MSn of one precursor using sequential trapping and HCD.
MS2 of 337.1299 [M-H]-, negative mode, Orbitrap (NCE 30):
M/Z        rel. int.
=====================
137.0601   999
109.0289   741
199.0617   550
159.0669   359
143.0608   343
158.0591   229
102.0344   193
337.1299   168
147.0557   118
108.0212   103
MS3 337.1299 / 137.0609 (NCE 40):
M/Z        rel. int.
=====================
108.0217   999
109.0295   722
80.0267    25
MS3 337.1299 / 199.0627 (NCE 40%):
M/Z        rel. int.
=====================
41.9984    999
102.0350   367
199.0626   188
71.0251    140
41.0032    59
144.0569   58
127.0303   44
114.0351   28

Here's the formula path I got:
C18H17N4O3-, minus C10H8N4O gives C8H9O2-
C18H17N4O3-, minus C8H10O2 gives C10H7N4O-
{"formula": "C18H18N4O3", "smiles": "c1cccc2c1C(=NNC(=O)COc1ccccc1OCC)N=C2N"}
